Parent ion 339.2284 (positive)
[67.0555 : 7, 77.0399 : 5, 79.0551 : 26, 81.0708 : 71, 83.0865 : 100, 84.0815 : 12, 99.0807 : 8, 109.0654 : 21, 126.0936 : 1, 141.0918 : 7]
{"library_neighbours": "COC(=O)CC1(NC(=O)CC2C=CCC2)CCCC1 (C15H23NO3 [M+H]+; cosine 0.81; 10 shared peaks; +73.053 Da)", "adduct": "[M+H]+", "neutral_mass": "338.2206", "candidate_formulas": "C18H30N2O4 (+1.7 ppm), C16H27FN6O (-5.7 ppm), C11H27FN8O3 (+6.2 ppm), C15H34N2O4S (-8.3 ppm); 23 CHNOPSFCl formulas within 10 ppm", "formula": "C18H30N2O4", "fragments": "141.0918 C8H13O2+; 109.0654 C7H9O+; 99.0807 C6H11O+; 84.0815 C5H10N+; 83.0865 C6H11+; 81.0708 C6H9+; 79.0551 C6H7+; 67.0555 C5H7+", "smiles": "C(=O)(CC1(NC(=O)C(C)NC(=O)C2CCCCC2)CCCC1)OC", "instrument": "Bruker timsTOF Pro 2", "collision_energy": "60 eV", "ccs": "186.9"}
